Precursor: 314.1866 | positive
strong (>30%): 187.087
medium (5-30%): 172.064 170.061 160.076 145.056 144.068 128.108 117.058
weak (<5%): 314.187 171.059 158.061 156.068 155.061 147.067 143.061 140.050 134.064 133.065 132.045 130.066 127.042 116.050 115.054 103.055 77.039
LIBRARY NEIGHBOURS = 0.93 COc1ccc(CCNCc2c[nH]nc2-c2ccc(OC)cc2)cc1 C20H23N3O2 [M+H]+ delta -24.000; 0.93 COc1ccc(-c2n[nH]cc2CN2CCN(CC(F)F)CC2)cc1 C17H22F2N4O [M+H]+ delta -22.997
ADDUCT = [M+H]+
FORMULA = C18H23N3O2
FRAGMENTS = 187.087 C11H11N2O+; 172.064 C10H8N2O+; 170.061 C11H8NO+
DIAGNOSTIC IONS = 77.039 = phenyl
SMILES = COc1ccc(-c2n[nH]cc2CN2CCOC(C3CC3)C2)cc1
INSTRUMENT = Bruker timsTOF Pro 2
COLLISION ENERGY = stepped 20/40/60 eV
CCS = 171.7
